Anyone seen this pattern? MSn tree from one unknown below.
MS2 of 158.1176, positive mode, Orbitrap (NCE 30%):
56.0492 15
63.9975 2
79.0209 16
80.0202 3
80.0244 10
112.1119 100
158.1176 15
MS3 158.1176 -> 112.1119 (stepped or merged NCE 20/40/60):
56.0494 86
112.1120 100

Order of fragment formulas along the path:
C8H16NO2+ -(CH2O2)-> C7H14N+
Question: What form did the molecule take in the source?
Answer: [M+H]+
Question: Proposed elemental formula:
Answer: C8H15NO2
Question: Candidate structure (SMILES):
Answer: CC1(C)CCNC(C(=O)O)C1
Question: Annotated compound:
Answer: 4,4-dimethylpiperidine-2-carboxylic Acid
